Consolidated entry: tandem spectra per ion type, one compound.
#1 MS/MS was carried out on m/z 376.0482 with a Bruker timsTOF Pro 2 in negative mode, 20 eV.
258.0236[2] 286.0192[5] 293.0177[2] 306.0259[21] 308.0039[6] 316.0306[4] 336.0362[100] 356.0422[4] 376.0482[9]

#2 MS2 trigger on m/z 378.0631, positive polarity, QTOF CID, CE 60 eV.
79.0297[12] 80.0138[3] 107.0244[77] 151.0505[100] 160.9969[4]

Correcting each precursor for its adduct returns 377.0555 from 376.0482 as [M-H]-, 377.0558 from 378.0631 as [M+H]+.
Which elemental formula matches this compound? C15H12ClF4N3O2. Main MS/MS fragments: from the [M-H]- precursor, 356.0422 C15H10ClF3N3O2-, 336.0362 C15H9ClF2N3O2-, 316.0306 C15H8ClFN3O2-, 308.0039 C13H5ClF2N3O2-. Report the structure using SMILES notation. O=C(NC(c1ccc(F)c(Cl)c1)C(F)(F)F)c1cn2c(n1)COCC2.
